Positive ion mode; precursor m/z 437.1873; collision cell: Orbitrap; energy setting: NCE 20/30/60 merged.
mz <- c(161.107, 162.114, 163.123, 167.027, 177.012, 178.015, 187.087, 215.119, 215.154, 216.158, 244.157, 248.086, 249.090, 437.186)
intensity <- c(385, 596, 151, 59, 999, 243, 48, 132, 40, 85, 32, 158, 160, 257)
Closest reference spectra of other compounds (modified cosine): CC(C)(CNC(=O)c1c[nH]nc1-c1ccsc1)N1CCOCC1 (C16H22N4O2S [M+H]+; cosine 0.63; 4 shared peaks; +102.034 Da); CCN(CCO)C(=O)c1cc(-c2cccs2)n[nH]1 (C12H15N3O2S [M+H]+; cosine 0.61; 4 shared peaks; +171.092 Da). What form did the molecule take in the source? [M]+. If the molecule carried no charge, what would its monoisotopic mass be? 437.1885. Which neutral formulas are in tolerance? C23H27N5O2S (-1.6 ppm), C15H29ClFN9OS (-2.3 ppm), C16H32N5O5PS (+3.8 ppm), C17H31F4NO5S (+4.4 ppm), C15H34ClFN3O6P (+4.7 ppm); 78 CHNOPSFCl formulas within 5 ppm. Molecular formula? C23H27N5O2S. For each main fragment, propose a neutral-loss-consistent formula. 187.087 C11H11N2O+, 177.012 C8H5N2OS+, 163.123 C10H15N2+, 162.114 C10H14N2+, 161.107 C10H13N2+. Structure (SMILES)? CCCC(NC(=O)c1cnc2snc(C)c2c1)C(=O)Nc1cccc(N2CCCC2)c1.
